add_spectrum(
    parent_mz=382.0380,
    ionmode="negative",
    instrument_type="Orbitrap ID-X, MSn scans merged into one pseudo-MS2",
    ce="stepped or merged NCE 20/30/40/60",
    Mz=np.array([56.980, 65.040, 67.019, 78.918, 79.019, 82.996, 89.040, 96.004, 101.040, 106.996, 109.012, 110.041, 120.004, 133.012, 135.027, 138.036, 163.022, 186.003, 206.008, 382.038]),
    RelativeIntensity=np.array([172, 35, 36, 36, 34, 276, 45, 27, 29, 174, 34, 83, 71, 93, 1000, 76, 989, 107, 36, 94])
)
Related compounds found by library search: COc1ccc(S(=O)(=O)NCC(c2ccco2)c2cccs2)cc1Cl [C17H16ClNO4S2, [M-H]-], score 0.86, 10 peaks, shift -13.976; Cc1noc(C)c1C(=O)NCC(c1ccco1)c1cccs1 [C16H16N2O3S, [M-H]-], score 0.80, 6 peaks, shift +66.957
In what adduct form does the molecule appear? [M-H]-
Formulas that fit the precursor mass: C17H15F2NO3S2 (-2.3 ppm), C11H14F5NO6S (-2.4 ppm), C23H13NOS2 (+3.7 ppm); 86 CHNOPSFCl formulas within 5 ppm
Anyone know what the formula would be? C17H15F2NO3S2
Which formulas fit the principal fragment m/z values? 186.003 C7H5FNO2S-, 135.027 C8H7S-, 133.012 C8H5S-, 106.996 C6H3S-, 82.996 C4H3S-
Rings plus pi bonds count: 10
Compound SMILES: O=S(=O)(Cc1cc(F)ccc1F)NCC(c1ccco1)c1cccs1
